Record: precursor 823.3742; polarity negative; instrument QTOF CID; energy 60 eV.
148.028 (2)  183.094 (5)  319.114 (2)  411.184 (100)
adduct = [2M-H]-
formula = C25H24N4O2
fragments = 411.184 C25H23N4O2-, 183.094 C12H11N2-
smiles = c1(C(=O)N2CCC(c3nc4ccccc4[nH]3)CC2)ccc(OCc2ccccc2)nc1
name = 2-{1-[6-(benzyloxy)pyridine-3-carbonyl]piperidin-4-yl}-1H-1,3-benzodiazole
